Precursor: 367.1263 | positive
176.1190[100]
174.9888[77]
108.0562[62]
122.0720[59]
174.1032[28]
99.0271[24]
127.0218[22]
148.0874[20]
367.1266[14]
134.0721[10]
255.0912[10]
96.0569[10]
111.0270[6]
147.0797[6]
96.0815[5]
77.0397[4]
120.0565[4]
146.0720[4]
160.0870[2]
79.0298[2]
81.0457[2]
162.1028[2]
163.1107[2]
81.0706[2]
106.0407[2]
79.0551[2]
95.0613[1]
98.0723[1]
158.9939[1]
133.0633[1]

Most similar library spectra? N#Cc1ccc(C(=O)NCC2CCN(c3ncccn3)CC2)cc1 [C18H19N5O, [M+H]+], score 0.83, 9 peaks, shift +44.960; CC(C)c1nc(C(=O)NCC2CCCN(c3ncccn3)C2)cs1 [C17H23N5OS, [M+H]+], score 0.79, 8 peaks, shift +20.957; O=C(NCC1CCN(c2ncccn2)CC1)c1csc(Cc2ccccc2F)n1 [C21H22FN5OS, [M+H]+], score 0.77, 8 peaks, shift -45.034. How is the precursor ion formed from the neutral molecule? [M+H]+. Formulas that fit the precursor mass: C13H23N2O8P (-0.5 ppm), C16H22N4O2S2 (+1.7 ppm), C13H15FN8O4 (-2.7 ppm), C16H16F6N2O (+6.4 ppm), C20H24ClFOS (-8.2 ppm); 118 CHNOPSFCl formulas within 10 ppm. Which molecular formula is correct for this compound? C16H22N4O2S2. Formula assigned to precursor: C16H23N4O2S2+. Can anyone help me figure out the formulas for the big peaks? 176.1190 C10H14N3+, 174.9888 C6H7O2S2+, 174.1032 C10H12N3+, 148.0874 C8H10N3+, 134.0721 C7H8N3+, 122.0720 C6H8N3+, 108.0562 C5H6N3+, 99.0271 C5H7S+. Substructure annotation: sulfonamide, piperidine, thiophene, pyrimidine. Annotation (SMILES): C(C)c1ccc(S(=O)(=O)NCC2CCN(c3ncccn3)CC2)s1. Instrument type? Bruker timsTOF Pro 2. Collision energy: 40 eV. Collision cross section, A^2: 181.0.
